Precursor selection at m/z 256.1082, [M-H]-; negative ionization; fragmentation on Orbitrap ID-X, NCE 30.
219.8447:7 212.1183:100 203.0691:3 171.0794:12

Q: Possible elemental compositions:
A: C9H16ClN7 (-0.4 ppm), C14H15N3O2 (-3.7 ppm), C8H20ClN3O4 (+4.8 ppm); 8 CHNOPSFCl formulas within 5 ppm
Q: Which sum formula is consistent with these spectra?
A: C14H15N3O2
Q: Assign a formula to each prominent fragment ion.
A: 212.1183 C13H14N3-, 171.0794 C10H9N3-
Q: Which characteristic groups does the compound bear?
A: carboxylic acid; benzene ring
Q: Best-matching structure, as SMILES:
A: Cc1cccc(-c2nnc3n2CC(C(=O)O)CC3)c1
